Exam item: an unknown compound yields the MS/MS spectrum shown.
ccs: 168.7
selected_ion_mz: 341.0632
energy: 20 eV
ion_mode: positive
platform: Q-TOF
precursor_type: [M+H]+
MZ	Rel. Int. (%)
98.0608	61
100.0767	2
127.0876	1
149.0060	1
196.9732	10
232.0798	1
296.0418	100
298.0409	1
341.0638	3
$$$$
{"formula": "C14H16N2O4S2", "smiles": "CC1OCCN(S(=O)(=O)c2csc3ccccc23)C1C(N)=O"}
